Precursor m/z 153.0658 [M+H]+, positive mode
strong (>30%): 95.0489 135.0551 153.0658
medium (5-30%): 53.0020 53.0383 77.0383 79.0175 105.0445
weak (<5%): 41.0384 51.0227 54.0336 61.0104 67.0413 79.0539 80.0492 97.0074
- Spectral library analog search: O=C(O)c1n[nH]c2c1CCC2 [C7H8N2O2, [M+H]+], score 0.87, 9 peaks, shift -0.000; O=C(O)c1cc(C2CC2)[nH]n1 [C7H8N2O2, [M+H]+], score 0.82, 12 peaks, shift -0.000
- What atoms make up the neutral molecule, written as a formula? C7H8N2O2
- Which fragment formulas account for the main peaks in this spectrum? 135.0551 C7H7N2O+; 105.0445 C6H5N2+
- What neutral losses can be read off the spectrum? H2O (water) to 135.0551
- Substructures: carboxylic acid, pyrazole
- Structure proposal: C(=O)(O)c1cc2n(n1)CCC2
- Instrument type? Orbitrap ID-X
- Energy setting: 45% (normalized)
